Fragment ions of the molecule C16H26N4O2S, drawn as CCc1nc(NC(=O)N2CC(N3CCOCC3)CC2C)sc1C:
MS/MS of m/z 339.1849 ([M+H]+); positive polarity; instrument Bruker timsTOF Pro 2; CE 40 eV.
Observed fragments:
| m/z | rel. int. | ion |
|---|---|---|
| 169.0436 | 100 | C7H9N2OS+ |
| 129.1028 | 25 | C6H13N2O+ |
| 155.0820 | 7 | C7H11N2O2+ |
| 171.1501 | 7 | C9H19N2O+ |
| 112.0761 | 3 | C6H10NO+ |
| 154.0211 | 2 | C6H6N2OS+ |
